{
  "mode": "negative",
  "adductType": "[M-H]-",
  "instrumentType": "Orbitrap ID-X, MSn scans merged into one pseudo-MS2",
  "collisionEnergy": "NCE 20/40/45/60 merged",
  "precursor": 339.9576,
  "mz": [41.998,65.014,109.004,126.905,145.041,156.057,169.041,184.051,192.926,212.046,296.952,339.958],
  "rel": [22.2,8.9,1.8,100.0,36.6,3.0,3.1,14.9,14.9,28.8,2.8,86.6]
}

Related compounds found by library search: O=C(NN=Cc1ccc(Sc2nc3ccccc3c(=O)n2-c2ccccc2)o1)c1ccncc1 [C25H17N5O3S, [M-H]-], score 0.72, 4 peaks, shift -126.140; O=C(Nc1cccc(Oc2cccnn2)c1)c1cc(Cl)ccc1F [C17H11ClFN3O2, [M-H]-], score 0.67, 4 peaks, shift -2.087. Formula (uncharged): C11H8IN3O2. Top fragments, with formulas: 212.046 C11H6N3O2-, 126.905 I-, 41.998 CNO-. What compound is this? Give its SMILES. O=C(Nc1[nH]c(=O)ncc1I)c1ccccc1.
